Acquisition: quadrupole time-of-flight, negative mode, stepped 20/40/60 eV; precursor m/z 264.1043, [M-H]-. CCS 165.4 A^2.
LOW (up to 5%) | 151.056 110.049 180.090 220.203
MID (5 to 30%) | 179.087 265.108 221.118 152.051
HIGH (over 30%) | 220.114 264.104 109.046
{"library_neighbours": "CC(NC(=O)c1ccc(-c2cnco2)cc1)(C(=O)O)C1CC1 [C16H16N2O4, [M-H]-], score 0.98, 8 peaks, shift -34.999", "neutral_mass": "265.1114", "formula": "C14H16FNO3", "fragments": "220.114 C13H15FNO-, 152.051 C8H7FNO-, 109.046 C7H6F-", "groups": "carboxylic acid; amide; benzene ring; aryl fluoride", "smiles": "c1cc(F)c(C)cc1C(=O)NC(C)(C(=O)O)C1CC1"}
